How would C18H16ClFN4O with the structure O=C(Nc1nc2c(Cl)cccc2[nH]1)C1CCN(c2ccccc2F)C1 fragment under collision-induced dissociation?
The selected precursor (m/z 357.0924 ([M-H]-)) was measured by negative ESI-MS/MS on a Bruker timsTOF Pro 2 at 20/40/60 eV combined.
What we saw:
+++ >30%: 166.0178,357.0929
++ 5-30%: 110.0415,130.0414,191.9971
+ <5%: 246.0438
